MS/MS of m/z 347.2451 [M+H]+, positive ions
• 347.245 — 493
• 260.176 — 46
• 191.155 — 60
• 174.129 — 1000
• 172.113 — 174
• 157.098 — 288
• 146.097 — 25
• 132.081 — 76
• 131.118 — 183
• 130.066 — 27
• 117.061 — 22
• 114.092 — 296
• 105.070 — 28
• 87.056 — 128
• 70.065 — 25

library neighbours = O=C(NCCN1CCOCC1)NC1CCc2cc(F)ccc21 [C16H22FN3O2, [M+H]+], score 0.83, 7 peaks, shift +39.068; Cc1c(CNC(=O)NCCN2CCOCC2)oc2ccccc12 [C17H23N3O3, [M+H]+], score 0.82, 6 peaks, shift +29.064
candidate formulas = C19H30N4O2 (+2.7 ppm), C12H27FN10O (+7.2 ppm), C14H28F2N8 (-7.7 ppm), C24H30N2 (-8.9 ppm), C17H29F3N4 (+9.8 ppm); 16 CHNOPSFCl formulas within 10 ppm
formula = C19H30N4O2
precursor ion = C19H31N4O2+
fragments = 191.155 C12H19N2+, 174.129 C12H16N+, 172.113 C12H14N+, 157.098 C7H13N2O2+, 132.081 C9H10N+, 131.118 C6H15N2O+, 114.092 C6H12NO+, 87.056 C3H7N2O+
smiles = CC(NC(=O)NCCN1CCOCC1)c1cccc(N2CCCC2)c1
instrument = Bruker timsTOF Pro 2
collision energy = 20/40/60 eV combined
ccs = 189.3
